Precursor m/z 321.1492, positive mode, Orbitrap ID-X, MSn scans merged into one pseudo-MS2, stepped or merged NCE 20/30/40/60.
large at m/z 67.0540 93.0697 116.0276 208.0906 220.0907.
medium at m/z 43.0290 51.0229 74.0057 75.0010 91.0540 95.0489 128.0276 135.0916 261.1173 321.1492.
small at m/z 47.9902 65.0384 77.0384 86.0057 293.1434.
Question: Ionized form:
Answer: [M+H]+
Question: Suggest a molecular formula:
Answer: C14H20N6OS
Question: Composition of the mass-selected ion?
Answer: C14H21N6OS+
Question: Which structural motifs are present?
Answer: methoxy, piperidine, pyrrolidine
Question: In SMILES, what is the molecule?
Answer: COCc1cn(C2CC3CCC(C2)N3c2nc(C)ns2)nn1
